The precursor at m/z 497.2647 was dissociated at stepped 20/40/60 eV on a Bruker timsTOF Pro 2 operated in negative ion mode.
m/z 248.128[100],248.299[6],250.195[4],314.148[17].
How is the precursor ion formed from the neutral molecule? [2M-H]-
Which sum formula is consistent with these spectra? C14H19NO3
Identify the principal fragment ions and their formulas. 248.128 C14H18NO3-
